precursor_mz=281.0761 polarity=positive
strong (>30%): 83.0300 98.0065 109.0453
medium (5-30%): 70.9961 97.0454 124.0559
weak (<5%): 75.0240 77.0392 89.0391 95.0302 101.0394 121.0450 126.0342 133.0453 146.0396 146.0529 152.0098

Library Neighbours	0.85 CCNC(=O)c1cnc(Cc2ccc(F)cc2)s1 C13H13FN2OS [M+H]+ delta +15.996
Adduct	[M+H]+
Candidate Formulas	C13H13FN2O2S (+2.3 ppm), C18H10F2O (-4.1 ppm), C8H14ClFN6S (+5.4 ppm), C16H12N2OS (+6.4 ppm), C10H17FN2O2S2 (-9.7 ppm); 43 CHNOPSFCl formulas within 10 ppm
Formula	C13H13FN2O2S
Groups	amide; methoxy; benzene ring; thiazole; aryl fluoride
Smiles	c1cc(F)ccc1CNC(=O)c1cnc(COC)s1
Instrument	Bruker timsTOF Pro 2
Collision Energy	60 eV
Ccs	168.7
